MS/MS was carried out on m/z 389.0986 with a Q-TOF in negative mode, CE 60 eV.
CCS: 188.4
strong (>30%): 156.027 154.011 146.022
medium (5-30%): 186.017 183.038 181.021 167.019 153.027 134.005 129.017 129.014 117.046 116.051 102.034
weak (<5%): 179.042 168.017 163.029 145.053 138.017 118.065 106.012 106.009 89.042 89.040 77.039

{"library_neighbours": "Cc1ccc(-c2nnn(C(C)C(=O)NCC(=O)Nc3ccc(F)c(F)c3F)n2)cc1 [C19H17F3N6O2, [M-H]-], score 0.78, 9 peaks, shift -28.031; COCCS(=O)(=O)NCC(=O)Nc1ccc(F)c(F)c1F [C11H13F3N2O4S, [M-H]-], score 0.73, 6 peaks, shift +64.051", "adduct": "[M-H]-", "formula": "C17H13F3N6O2", "name": "2-(5-phenyl-2H-1,2,3,4-tetrazol-2-yl)-N-{[(2,3,4-trifluorophenyl)carbamoyl]methyl}acetamide", "smiles": "O=C(Cn1nnc(-c2ccccc2)n1)NCC(=O)Nc1ccc(F)c(F)c1F"}
